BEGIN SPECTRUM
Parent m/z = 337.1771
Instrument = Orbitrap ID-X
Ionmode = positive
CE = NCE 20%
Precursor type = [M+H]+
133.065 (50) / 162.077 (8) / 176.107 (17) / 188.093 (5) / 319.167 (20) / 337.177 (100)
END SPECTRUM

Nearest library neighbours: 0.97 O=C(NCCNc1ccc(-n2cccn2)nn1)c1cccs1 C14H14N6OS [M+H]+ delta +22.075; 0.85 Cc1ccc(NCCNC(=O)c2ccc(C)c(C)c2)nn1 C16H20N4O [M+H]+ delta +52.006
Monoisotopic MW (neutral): 336.1699
Which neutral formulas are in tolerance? C18H20N6O (-0.1 ppm), C14H25FN2O6 (+0.5 ppm), C10H24N8O3S (+1.8 ppm); 20 CHNOPSFCl formulas within 5 ppm
Chemical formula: C18H20N6O
Determine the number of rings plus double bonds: 12
In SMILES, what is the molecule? c1(-n2cccn2)cc(NCCNC(=O)c2ccc(CC)cc2)ncn1
